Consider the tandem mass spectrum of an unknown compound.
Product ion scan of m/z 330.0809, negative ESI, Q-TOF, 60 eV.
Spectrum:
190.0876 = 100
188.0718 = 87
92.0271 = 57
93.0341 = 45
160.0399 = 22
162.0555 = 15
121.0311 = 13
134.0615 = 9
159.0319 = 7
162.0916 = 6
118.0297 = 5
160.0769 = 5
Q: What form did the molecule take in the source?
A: [M-H]-
Q: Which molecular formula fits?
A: C17H17NO4S
Q: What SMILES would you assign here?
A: O=C(O)C1CCCN1C(=O)c1cccc(OCc2cccs2)c1
